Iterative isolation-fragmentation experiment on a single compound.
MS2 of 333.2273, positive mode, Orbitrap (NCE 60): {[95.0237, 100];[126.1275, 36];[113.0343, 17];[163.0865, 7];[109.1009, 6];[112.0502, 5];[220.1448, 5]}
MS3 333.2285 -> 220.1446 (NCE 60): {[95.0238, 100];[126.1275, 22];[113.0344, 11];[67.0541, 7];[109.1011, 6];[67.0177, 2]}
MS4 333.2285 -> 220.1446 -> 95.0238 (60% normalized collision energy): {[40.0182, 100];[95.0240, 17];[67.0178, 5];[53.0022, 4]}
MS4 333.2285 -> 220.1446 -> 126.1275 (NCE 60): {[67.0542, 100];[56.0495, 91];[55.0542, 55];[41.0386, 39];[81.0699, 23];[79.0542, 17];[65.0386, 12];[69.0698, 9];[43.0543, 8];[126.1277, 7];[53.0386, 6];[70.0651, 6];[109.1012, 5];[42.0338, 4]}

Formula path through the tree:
C18H29N4O2+ -(C6H11NO)-> C12H18N3O+ -(C8H15N)-> C4H3N2O+
C18H29N4O2+ -(C6H11NO)-> C12H18N3O+ -(C4H2N2O)-> C8H16N+
adduct: [M+H]+
formula: C18H28N4O2
smiles: CC1(C)CCC(NC(=O)c2ccnn2C2CCCC2)(C(N)=O)CC1
